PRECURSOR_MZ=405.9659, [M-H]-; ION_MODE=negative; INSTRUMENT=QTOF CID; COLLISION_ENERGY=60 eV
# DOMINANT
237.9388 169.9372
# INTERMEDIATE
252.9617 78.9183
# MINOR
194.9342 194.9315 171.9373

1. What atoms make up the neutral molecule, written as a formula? C16H11BrFN3O2S
2. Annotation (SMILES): COc1cc(Br)cc(C(=O)Nc2nc(-c3ccc(F)cc3)ns2)c1
3. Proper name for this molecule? 3-bromo-N-[3-(4-fluorophenyl)-1,2,4-thiadiazol-5-yl]-5-methoxybenzamide
